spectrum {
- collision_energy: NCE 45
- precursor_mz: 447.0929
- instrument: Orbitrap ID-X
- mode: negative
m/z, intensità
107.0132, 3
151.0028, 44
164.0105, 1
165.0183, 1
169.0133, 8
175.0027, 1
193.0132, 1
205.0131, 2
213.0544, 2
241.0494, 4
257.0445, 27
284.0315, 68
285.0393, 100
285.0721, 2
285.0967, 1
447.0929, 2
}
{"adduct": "[M-H]-", "candidate_formulas": "C21H20O11 (-0.9 ppm), C16H29ClO8S2 (+2.1 ppm), C16H23ClFN6O2PS (-2.6 ppm); 170 CHNOPSFCl formulas within 5 ppm", "formula": "C21H20O11", "diagnostic_ions": "151.0028 = flavonoid A-ring RDA ion (1,3A-)", "np_class": "Shikimates and Phenylpropanoids; Flavonoids", "smiles": "O=c1c(O)c(-c2ccc(O)cc2)oc2cc(OC3OC(CO)C(O)C(O)C3O)cc(O)c12", "reported_from": "Sedum sarmentosum, Maclura pomifera and 30 more"}
